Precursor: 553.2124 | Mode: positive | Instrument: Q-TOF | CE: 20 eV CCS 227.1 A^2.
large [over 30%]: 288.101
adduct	[2M+Na]+
formula	C14H16FNO3
